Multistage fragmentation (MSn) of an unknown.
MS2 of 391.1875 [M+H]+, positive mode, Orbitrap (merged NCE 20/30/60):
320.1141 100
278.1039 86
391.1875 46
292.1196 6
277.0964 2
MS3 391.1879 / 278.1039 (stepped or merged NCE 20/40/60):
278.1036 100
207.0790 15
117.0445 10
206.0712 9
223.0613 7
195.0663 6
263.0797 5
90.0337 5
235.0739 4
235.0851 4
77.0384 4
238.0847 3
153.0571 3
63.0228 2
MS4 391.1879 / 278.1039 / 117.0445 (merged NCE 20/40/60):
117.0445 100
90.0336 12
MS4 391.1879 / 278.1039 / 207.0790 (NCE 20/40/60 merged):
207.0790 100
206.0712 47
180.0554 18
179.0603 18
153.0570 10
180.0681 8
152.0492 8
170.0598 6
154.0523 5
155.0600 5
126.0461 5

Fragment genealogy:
C21H23N6O2+, minus C6H11NO gives C15H12N5O+
Q: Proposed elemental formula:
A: C21H22N6O2
Q: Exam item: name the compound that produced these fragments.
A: 3-[9-(4-METHOXYPHENYL)PYRAZOLO[1,5-A][1,2,4]TRIAZOLO[3,4-C]PYRAZIN-3-YL]-1-(1-PYRROLIDINYL)-1-PROPANONE
Q: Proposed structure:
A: COc1ccc(-c2cc3c4nnc(CCC(=O)N5CCCC5)n4ccn3n2)cc1
